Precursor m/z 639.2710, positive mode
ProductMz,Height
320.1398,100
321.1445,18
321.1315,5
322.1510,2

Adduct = [2M+H]+
Formula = C19H17N3O2
Precursor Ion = C38H35N6O4+
Fragments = 320.1398 C19H18N3O2+
Instrument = Bruker timsTOF Pro 2
Collision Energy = 20 eV
Ccs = 253.3
